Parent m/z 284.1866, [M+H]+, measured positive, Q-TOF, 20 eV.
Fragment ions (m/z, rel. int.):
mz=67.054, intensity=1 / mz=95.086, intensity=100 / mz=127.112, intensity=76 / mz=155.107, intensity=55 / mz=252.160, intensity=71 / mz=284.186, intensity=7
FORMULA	C15H25NO4
GROUPS	carboxylic acid, amide, methoxy, piperidine
SMILES	COCCC1(C(=O)N2CCC(C(=O)O)CC2)CCCC1
